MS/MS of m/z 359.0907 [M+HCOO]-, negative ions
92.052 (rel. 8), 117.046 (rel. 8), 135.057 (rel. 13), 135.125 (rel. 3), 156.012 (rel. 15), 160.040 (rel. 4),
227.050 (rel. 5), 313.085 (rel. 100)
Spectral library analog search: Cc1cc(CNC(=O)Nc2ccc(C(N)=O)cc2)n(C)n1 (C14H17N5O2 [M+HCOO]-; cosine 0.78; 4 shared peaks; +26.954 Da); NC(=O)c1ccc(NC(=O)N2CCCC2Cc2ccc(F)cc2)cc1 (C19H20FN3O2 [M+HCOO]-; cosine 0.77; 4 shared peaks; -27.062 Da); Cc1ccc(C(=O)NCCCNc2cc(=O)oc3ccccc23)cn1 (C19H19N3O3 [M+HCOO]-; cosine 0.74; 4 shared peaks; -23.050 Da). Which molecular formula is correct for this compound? C13H18N2O5S. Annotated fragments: 313.085 C13H17N2O5S-; 227.050 C9H11N2O3S-; 156.012 C6H6NO2S-; 92.052 C6H6N-. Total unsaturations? 6. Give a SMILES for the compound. CCOC(=O)C(C)CNC(=O)c1ccc(S(N)(=O)=O)cc1. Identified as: ethyl 2-methyl-3-[(4-sulfamoylphenyl)formamido]propanoate. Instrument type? Bruker timsTOF Pro 2. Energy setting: stepped 20/40/60 eV. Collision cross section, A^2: 187.4.
